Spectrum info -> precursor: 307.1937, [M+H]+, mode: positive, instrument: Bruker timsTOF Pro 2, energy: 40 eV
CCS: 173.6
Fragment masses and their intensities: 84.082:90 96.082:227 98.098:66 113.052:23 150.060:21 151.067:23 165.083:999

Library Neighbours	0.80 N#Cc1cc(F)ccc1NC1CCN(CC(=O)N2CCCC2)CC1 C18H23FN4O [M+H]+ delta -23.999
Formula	C16H23FN4O
Fragments	165.083 C9H10FN2+, 98.098 C6H12N+, 96.082 C6H10N+, 84.082 C5H10N+
Diagnostic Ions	84.082 = tetrahydropyridinium (piperidine type)
Smiles	O=C(CN1CCC(Nc2ncccc2F)CC1)N1CCCC1
